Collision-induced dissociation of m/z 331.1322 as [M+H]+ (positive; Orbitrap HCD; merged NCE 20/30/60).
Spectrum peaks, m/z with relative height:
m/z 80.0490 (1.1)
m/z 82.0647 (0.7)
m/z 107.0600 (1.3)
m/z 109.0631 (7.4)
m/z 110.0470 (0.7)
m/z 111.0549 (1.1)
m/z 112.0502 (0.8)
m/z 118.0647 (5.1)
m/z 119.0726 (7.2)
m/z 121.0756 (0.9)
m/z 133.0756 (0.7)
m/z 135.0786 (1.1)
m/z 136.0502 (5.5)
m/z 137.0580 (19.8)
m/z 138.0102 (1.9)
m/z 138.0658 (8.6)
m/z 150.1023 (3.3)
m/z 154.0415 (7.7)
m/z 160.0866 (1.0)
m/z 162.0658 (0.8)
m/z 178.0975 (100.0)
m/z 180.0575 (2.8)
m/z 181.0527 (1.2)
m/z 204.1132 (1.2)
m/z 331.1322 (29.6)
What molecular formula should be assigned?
C17H19ClN4O
Putative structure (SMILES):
O=c1c(N2CCN(c3ccccc3Cl)CC2)nccn1C1CC1
